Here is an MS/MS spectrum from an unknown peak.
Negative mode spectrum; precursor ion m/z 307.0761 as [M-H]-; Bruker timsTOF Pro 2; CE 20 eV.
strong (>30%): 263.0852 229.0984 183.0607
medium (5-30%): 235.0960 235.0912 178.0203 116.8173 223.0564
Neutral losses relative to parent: CO2 (carbon dioxide) to 263.0852. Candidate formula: C14H16N2O4S. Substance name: 5-{[(2-tert-butyl-1,3-thiazol-4-yl)formamido]methyl}furan-2-carboxylic acid. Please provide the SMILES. CC(C)(C)c1nc(C(=O)NCc2ccc(C(=O)O)o2)cs1.
